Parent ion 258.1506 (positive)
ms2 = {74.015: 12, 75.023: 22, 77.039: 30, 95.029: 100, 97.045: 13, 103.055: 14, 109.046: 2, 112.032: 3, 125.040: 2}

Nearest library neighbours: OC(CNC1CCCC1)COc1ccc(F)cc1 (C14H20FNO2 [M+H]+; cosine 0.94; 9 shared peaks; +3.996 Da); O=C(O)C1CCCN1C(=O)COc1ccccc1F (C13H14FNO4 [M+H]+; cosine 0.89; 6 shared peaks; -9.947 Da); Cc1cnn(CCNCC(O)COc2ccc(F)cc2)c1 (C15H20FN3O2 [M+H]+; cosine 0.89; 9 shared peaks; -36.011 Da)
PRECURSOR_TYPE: [M+H]+
Mass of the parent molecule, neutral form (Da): 257.1427
Which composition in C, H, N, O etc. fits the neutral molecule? C13H20FNO3
What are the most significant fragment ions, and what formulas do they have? 103.055 C8H7+; 97.045 C6H6F+; 95.029 C6H4F+; 77.039 C6H5+; 75.023 C6H3+
Which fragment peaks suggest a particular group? 109.046 = fluorobenzyl, 77.039 = phenyl
Structural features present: alcohol; secondary amine; benzene ring; aryl fluoride
Elucidated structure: CC(C)(CO)NCC(O)COc1ccc(F)cc1
Instrument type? Bruker timsTOF Pro 2
Energy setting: 60 eV
Collision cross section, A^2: 160.9
